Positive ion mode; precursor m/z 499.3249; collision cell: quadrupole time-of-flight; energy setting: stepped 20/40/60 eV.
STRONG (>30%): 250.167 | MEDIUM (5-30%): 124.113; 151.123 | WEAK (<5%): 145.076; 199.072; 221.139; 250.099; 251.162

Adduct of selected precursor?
[2M+H]+
Provide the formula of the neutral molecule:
C12H19N5O
Translate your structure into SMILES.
O=C(NCc1c[nH]nn1)C12CCCCC1NCC2
